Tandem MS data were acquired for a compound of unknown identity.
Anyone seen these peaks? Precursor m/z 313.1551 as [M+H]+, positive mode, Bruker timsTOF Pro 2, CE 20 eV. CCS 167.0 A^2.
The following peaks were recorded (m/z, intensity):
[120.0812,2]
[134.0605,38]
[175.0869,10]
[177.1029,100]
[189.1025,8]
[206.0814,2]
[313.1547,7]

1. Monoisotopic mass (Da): 312.1474
2. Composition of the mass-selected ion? C18H21N2O3+
3. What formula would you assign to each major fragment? 177.1029 C10H13N2O+; 175.0869 C10H11N2O+; 134.0605 C8H8NO+
4. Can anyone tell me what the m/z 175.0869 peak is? C10H11N2O+
5. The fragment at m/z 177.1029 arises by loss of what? C8H8O2
6. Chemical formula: C18H20N2O3
7. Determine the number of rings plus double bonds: 10
8. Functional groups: amide, methoxy, aniline nitrogen, benzene ring
9. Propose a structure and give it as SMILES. CNc1ccccc1C(=O)N1CCOc2cc(OC)ccc2C1
